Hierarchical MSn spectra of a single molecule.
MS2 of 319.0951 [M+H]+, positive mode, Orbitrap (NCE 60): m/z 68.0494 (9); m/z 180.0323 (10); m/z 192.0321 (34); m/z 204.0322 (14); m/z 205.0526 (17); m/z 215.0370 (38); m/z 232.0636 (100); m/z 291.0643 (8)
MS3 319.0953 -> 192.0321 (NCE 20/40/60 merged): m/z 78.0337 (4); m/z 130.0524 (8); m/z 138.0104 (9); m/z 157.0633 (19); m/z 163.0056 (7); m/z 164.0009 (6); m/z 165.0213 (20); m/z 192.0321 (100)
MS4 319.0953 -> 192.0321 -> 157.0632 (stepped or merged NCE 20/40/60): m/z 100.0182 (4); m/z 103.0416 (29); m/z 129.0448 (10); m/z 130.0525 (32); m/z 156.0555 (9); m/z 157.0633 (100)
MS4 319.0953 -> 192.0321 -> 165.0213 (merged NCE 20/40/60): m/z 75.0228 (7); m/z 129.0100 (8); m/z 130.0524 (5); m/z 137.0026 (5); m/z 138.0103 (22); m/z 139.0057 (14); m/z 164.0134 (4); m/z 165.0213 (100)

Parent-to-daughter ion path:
C15H16ClN4O2+ -(C6H9NO2)-> C9H7ClN3+ -(Cl)-> C9H7N3+
C15H16ClN4O2+ -(C6H9NO2)-> C9H7ClN3+ -(CHN)-> C8H6ClN2+
1. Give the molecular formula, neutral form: C15H15ClN4O2
2. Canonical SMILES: O=C1OCCN1C1CCN(c2ncnc3ccc(Cl)cc23)C1
